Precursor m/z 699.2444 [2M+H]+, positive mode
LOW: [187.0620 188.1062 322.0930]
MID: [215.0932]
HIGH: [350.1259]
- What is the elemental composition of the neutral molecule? C18H15N5O3
- State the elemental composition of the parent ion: C36H31N10O6+
- Which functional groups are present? amide, benzene ring, furan
- Exam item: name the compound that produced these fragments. N-[3-(4-ethyl-4H-1,2,4-triazol-3-yl)phenyl]-5-(furan-2-yl)-1,2-oxazole-3-carboxamide
- Putative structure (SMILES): CCn1cnnc1-c1cccc(NC(=O)c2cc(-c3ccco3)on2)c1
- Instrument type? Bruker timsTOF Pro 2
- Which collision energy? 20/40/60 eV combined
- CCS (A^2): 263.1
